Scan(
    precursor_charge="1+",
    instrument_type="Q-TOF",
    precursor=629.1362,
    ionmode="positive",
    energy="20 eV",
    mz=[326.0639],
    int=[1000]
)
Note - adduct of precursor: [2M+Na]+. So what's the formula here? C15H13NO6. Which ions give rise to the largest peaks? 326.0639 C15H13NNaO6+. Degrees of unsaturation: 10.
